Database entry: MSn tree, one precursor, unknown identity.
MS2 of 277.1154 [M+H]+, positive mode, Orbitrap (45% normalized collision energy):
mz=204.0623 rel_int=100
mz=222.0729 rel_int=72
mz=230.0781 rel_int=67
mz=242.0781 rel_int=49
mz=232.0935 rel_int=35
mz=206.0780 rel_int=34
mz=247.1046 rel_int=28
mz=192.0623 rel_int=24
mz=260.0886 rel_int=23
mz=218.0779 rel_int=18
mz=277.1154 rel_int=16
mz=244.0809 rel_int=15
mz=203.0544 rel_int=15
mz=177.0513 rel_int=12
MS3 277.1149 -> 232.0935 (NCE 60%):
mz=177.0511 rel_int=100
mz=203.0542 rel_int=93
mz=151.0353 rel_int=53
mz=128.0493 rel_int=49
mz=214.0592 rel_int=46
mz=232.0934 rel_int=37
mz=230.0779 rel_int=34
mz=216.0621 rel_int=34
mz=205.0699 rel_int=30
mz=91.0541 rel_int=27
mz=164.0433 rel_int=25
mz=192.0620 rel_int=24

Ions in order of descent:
C15H15F2N2O+ -(CH3NO)-> C14H12F2N+
Which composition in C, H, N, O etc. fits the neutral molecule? C15H14F2N2O
Write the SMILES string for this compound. O1CCC(N)C1c1cncc(-c2cc(F)cc(F)c2)c1
